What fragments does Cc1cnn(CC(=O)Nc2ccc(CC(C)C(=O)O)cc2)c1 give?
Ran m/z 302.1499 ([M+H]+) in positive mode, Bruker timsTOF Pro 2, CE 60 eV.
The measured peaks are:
95.0611: 100 (C5H7N2+), 118.0655: 23 (C8H8N+), 119.0733: 22 (C8H9N+), 91.0543: 12 (C7H7+), 68.0497: 12, 106.0660: 7 (C7H8N+), 90.0470: 5 (C7H6+), 117.0576: 4 (C8H7N+), 83.0600: 3 (C4H7N2+), 65.0383: 3, 78.0339: 2 (C5H4N+)
